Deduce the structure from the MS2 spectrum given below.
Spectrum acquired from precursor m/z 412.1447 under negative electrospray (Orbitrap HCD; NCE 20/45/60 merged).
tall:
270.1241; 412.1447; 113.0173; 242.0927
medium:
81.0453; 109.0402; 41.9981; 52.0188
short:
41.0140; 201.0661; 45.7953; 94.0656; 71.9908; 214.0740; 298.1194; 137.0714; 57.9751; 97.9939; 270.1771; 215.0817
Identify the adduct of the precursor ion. [M-H]-
Exact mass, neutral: 413.1522
Deduce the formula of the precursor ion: C20H22N5O3S-
Assign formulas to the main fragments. 270.1241 C15H16N3O2-; 242.0927 C13H12N3O2-; 113.0173 C4H5N2S-
Q: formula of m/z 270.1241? C15H16N3O2-
How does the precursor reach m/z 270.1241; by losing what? C5H6N2OS
Structurally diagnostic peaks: 41.9981 = cyanate
Chemical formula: C20H23N5O3S
How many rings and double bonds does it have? 12
Substructures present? amide; imide; tertiary amine; urea; benzene ring; piperidine; thiazole
SMILES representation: Cc1csc(NC(=O)CN2CCC3(CC2)NC(=O)N(Cc2ccccc2)C3=O)n1
